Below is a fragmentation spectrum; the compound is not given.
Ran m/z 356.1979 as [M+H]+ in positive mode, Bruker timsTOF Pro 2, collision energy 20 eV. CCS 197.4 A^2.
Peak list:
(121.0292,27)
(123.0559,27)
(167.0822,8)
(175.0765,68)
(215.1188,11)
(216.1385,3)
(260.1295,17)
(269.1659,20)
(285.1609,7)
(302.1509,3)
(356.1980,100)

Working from [M+H]+: M = 356.1979 - 1.0073 = 355.1906 Da.
My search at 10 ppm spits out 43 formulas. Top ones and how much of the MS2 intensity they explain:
C13H25N9OS +1.0 ppm, 82%
C11H27FN7O3P +2.6 ppm, 81%
C20H25N3O3 +2.9 ppm, 99%
C14H26N7O2P +5.8 ppm, 90%
C13H22FN9O2 +7.2 ppm, 90%
Looks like C20H25N3O3 is the answer: fragments fit, +2.9 ppm, RDBE 10.
Peak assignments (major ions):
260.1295 C15H18NO3+, loss of C5H8N2
175.0765 C11H11O2+, loss of C9H15N3O
123.0559 C6H7N2O+, loss of C14H19NO2
121.0292 C7H5O2+, loss of C13H21N3O
Each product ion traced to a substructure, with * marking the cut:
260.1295 *C1CN(C(=O)c2ccc(OCC3CC3)cc2)CCO1
175.0765 *C(=O)c1ccc(OCC2CC2)cc1
123.0559 *OC(*)c1cnn(CC)c1
121.0292 *Oc1ccc(C(*)=O)cc1
This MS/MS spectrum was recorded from c1(C(=O)N2CCOC(c3cnn(CC)c3)C2)ccc(OCC2CC2)cc1, which has the formula C20H25N3O3.
